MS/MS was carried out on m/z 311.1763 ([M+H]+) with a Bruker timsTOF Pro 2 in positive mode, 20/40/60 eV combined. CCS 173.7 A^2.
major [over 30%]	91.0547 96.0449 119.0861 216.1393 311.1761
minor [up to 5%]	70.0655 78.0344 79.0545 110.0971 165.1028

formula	C19H22N2O2
fragments	216.1393 C14H18NO+; 119.0861 C9H11+; 96.0449 C5H6NO+
diagnostic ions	70.0655 = pyrrolinium (proline/pyrrolidine immonium)
smiles	CC(C)(C(=O)N1CCC(Oc2cccnc2)C1)c1ccccc1
